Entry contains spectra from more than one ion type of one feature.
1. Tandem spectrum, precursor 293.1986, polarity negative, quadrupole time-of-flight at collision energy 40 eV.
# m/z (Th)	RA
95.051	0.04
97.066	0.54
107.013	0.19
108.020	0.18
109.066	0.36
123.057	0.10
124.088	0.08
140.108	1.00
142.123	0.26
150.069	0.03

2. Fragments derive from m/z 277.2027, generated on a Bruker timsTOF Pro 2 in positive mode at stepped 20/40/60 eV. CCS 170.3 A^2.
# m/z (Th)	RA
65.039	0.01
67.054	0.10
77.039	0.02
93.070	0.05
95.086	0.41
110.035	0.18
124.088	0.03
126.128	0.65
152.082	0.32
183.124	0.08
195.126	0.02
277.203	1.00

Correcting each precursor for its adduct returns 294.2059 from 293.1986 as [M-H]-, 294.2060 from 277.2027 as [M+H-H2O]+.
Molecular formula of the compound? C15H26N4O2. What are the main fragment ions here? from the [M-H]- precursor, 142.123 C8H16NO-; 140.108 C8H14NO-; 109.066 C7H9O-; 108.020 C4H2N3O-; 97.066 C6H9O-. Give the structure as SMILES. CCCn1cc(NC(=O)N(C)CC2CCCCC2O)cn1.
